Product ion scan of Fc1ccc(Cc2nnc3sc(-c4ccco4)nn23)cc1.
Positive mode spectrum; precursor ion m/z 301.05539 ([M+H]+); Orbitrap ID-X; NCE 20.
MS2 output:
{"mzs": [107.02348, 109.04444, 166.00666, 301.05550],
 "intensities": [13, 3, 2, 100]}
